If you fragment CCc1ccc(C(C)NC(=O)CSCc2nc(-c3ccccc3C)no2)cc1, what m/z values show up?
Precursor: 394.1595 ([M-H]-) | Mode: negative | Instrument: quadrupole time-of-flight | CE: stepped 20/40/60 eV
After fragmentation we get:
394.1600, 461
348.1385, 33
326.1314, 21
277.1019, 53
234.0967, 61
222.0951, 169
220.0850, 20
204.0376, 165
190.1227, 23
173.0720, 259
133.0398, 26
102.0020, 1000
